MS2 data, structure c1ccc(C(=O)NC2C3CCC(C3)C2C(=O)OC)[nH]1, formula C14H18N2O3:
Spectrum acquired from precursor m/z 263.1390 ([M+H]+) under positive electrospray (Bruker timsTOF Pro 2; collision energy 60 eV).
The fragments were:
+ ≤ 5 %: [79.0552 [C6H7+]; 110.0596 [C6H8NO+]; 138.0942; 80.0489; 95.0862 [C7H11+]]
++ 5–30 %: [77.0389 [C6H5+]; 93.0704 [C7H9+]; 91.0546 [C7H7+]; 72.0448 [C3H6NO+]; 66.0337 [C4H4N+]; 93.0353 [C6H5O+]; 94.0649 [C6H8N+]; 67.0552 [C5H7+]]
+++ > 30 %: [94.0290 [C5H4NO+]; 87.0442 [C4H7O2+]]
